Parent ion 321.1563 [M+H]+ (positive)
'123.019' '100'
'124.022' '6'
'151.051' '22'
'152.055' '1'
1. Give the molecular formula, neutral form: C15H20N4O4
2. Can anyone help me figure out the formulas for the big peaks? 151.051 C7H7N2O2+, 123.019 C5H3N2O2+
3. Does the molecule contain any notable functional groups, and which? amide, pyrrolidine, pyrazole
4. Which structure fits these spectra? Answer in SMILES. NC(=O)C12CCOCC1CN(C(=O)c1cnn3c1OCCC3)C2
5. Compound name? (3aR,7aR)-2-{5H,6H,7H-pyrazolo[3,2-b][1,3]oxazine-3-carbonyl}-octahydropyrano[3,4-c]pyrrole-7a-carboxamide
6. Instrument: Bruker timsTOF Pro 2
7. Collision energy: 60 eV
8. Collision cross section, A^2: 173.7
